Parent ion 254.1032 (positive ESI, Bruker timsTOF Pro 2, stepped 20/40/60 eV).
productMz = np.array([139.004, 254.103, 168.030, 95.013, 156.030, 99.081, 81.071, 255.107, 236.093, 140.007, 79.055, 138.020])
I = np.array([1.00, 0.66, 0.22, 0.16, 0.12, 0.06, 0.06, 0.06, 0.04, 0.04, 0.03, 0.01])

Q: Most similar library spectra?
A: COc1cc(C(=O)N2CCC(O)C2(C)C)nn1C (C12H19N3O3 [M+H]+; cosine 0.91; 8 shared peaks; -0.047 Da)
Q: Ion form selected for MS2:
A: [M+H]+
Q: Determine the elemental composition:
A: C12H15NO5
Q: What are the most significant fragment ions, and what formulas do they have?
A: 168.030 C7H6NO4+, 156.030 C6H6NO4+, 139.004 C6H3O4+, 99.081 C6H11O+, 95.013 C5H3O2+
Q: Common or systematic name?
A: 5-{[(oxan-3-yl)methyl]carbamoyl}furan-2-carboxylic acid
Q: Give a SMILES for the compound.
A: O=C(O)c1ccc(C(=O)NCC2CCCOC2)o1
